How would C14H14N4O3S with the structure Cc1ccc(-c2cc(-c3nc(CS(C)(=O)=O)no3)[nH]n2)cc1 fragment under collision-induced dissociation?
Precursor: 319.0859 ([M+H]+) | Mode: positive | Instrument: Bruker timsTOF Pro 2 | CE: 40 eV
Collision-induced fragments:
118.0658:2 123.0433:2 130.0656:10 131.0731:9 143.0609:3[C9H7N2+] 157.0764:4[C10H9N2+] 158.0843:15[C10H10N2+] 185.0717:100
CCS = 176.4
